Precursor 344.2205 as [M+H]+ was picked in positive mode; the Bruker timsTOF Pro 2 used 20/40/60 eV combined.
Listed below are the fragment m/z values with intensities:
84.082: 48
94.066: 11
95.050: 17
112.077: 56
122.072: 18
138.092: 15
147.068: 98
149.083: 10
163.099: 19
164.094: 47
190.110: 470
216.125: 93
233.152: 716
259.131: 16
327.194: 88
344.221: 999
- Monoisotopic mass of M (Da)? 343.2121
- Which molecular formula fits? C17H25N7O
- Compute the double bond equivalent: 9
- Contained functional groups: amide, primary amine, aniline nitrogen, piperazine, pyrazole, pyrimidine
- Proposed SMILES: Cc1nc(N2CCN(C(=O)C3CCCC3N)CC2)c2cnn(C)c2n1
- Molecule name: 2-(4-{1,6-dimethyl-1H-pyrazolo[3,4-d]pyrimidin-4-yl}piperazine-1-carbonyl)cyclopentan-1-amine
